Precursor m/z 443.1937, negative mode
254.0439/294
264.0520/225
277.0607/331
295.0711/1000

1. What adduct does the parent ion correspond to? [M-H]-
2. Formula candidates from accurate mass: C22H28N4O6 (+0.2 ppm), C15H28N10O4S (-1.3 ppm), C19H32ClF3N2O4 (+1.6 ppm), C26H31F2O2P (-4.5 ppm), C18H27F3N8S (-4.9 ppm); 78 CHNOPSFCl formulas within 5 ppm
3. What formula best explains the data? C22H28N4O6
4. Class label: Benzenoids > Anthracenes > Anthraquinones
5. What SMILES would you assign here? C(CO)NCCNc1ccc(NCCNCCO)c2c1C(=O)c1c(O)ccc(O)c1C2=O
6. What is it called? mitoxantrone
7. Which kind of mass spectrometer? Orbitrap ID-X
8. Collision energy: 60% (normalized)
